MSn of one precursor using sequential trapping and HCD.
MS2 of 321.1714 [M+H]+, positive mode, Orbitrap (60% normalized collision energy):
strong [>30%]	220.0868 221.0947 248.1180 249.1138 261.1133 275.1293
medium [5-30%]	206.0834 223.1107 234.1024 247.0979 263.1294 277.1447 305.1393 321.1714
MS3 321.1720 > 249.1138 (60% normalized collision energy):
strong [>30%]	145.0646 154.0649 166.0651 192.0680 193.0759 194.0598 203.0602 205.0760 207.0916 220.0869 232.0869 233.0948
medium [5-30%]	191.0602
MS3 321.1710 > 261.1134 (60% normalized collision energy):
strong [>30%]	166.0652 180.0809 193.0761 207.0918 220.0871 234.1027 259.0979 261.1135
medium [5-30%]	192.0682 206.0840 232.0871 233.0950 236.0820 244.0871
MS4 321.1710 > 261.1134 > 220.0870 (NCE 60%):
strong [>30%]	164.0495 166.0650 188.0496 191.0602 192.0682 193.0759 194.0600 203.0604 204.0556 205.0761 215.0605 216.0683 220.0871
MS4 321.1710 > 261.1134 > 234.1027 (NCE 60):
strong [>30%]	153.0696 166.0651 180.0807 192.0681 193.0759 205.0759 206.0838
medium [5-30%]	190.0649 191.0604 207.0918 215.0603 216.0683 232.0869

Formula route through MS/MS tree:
C19H21N4O+ -(C4H8O)-> C15H13N4+
C19H21N4O+ -(C3H8O)-> C16H13N4+ -(C2H3N)-> C14H10N3+
C19H21N4O+ -(C3H8O)-> C16H13N4+ -(CHN)-> C15H12N3+
Question: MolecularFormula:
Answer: C19H20N4O
Question: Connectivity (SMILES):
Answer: CNc1ccc(-c2nc(N3CCOCC3)cc3ccccc23)cn1
